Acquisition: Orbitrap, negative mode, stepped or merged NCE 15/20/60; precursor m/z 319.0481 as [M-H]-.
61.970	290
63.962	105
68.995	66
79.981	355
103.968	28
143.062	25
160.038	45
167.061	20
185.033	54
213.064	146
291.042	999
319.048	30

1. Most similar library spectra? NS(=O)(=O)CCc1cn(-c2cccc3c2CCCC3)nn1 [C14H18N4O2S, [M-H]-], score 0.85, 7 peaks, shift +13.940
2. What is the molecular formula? C11H11F3N4O2S
3. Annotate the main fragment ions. 79.981 H2NO2S-; 68.995 CF3-; 63.962 O2S-; 61.970 NOS-
4. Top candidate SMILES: NS(=O)(=O)CCc1cn(-c2ccccc2C(F)(F)F)nn1
